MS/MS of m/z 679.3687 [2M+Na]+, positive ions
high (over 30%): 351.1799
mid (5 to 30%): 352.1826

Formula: C18H24N4O2
Fragments: 351.1799 C18H24N4NaO2+
Instrument: Bruker timsTOF Pro 2
Collision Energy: 60 eV
Ccs: 266.4
